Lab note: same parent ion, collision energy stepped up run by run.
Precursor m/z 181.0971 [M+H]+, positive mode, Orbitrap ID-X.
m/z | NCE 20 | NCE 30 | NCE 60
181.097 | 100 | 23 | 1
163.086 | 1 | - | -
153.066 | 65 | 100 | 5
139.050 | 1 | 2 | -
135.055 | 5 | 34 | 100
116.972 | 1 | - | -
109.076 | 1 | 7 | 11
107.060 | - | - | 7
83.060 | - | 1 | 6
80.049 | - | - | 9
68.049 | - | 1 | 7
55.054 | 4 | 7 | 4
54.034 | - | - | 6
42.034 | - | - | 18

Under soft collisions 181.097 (C9H13N2O2+) leads; under hard collisions 135.055 (C7H7N2O+) leads.
1. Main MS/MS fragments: 153.066 C7H9N2O2+, 135.055 C7H7N2O+, 109.076 C6H9N2+
2. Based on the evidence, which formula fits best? C9H12N2O2
3. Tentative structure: Cn1cc(C(=O)O)c(C2CCC2)n1
